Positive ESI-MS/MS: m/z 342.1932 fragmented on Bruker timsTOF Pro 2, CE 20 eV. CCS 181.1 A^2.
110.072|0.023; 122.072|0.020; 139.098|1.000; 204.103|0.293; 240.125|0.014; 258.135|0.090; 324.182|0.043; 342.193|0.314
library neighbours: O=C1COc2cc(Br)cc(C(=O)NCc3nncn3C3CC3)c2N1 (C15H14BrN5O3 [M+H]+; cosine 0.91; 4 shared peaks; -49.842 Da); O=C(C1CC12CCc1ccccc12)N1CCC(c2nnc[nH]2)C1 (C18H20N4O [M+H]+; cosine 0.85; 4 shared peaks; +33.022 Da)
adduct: [M+H]+
formula: C18H23N5O2
smiles: n1ncn(C2CC2)c1CNC(=O)c1ccccc1NC(=O)C(C)(C)C
